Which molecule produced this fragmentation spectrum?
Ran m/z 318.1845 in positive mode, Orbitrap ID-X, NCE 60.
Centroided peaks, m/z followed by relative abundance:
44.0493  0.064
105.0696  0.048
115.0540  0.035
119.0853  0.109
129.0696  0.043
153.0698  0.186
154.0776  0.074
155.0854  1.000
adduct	[M+H]+
formula	C22H23NO
smiles	Cc1cccc(CCC(=O)NC(C)c2cccc3ccccc23)c1
